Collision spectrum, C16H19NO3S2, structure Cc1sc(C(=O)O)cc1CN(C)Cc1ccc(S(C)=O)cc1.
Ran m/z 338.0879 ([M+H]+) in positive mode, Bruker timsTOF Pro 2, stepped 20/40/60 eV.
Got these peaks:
mz,intensity
155.0164,100
184.0795,22
127.0217,8
109.0110,6
153.0373,5
107.0496,5
137.0060,5
111.0264,4
77.0393,4
